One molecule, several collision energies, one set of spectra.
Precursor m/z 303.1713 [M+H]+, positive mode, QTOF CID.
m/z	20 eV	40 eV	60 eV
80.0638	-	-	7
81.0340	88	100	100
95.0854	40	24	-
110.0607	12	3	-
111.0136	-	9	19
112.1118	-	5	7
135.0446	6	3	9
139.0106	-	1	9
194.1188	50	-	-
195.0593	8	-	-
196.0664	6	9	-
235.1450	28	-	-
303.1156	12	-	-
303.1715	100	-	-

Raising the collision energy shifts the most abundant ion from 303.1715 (C17H23N2O3+) to 81.0340 (C5H5O+).
FRAGMENTS	235.1450 C13H19N2O2+, 194.1188 C11H16NO2+, 110.0607 C6H8NO+, 95.0854 C7H11+, 81.0340 C5H5O+
FORMULA	C17H22N2O3
SMILES	O=C(NC(C1CC1)C1CC1)C1CC(=O)N(Cc2ccco2)C1
